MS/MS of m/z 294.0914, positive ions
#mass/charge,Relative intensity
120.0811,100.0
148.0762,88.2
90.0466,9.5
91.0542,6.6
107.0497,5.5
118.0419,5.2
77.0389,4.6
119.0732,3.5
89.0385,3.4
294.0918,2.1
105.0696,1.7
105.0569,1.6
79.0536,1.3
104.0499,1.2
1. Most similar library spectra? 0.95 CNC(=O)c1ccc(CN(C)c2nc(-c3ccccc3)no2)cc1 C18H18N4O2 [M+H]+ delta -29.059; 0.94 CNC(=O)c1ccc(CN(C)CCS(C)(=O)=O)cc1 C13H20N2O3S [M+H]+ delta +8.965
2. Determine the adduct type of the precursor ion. [M+H]+
3. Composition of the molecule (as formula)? C13H15N3O3S
4. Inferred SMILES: CNC(=O)c1ccc(Cn2ccnc2S(C)(=O)=O)cc1
5. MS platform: Bruker timsTOF Pro 2
6. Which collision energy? 20/40/60 eV combined
7. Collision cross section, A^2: 168.7
